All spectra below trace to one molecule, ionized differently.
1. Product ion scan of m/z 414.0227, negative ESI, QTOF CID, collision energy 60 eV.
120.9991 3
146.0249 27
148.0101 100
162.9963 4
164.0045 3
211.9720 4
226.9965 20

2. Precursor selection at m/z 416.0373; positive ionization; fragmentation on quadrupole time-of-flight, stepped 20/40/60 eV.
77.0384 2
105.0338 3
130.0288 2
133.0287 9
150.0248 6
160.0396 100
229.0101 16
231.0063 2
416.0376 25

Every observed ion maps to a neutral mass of 415.0300 from 414.0227 as [M-H]-; 415.0300 from 416.0373 as [M+H]+.
1. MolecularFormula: C18H13N3O5S2
2. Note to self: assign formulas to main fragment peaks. from the [M-H]- precursor, 211.9720 C7H4N2O2S2-; 148.0101 C7H4N2S-; 146.0249 C8H4NO2-
3. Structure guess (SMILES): s1c(NC(=O)CN2C(=O)c3ccccc3C2=O)nc2ccc(S(C)(=O)=O)cc12
